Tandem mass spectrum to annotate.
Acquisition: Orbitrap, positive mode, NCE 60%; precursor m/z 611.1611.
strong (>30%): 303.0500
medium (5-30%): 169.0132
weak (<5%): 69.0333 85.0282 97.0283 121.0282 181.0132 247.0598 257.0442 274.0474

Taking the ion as [M+H]+, the neutral mass is 611.1611 - 1.0073 = 610.1538 Da.
Only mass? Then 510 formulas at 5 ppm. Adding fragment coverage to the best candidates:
C29H24F6N2O6 -0.1 ppm, 100%
C22H27N8O11P +0.2 ppm, 100%
C27H30O16 +0.7 ppm, 100%
Candidate C27H30O16 preferred (+0.7 ppm, RDBE 13); candidates such as C29H24F6N2O6 achieve the same coverage only with more heteroatom kinds.
Given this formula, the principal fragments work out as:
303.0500 C15H11O7+, loss of C12H20O9
169.0132 C7H5O5+, loss of C20H26O11
121.0282 C7H5O2+, loss of C20H26O14
85.0282 C4H5O2+, loss of C23H26O14
Biosynthesis-based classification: Shikimates and Phenylpropanoids > Flavonoids
What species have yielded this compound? Rhodiola rosea, Rhodiola sachalinensis, Rhodiola crenulata
Verdict: Rhodiosin, formula C27H30O16, SMILES CC1OC(Oc2cc(O)c3c(=O)c(O)c(-c4ccc(O)cc4)oc3c2O)C(O)C(OC2OC(CO)C(O)C(O)C2O)C1O.
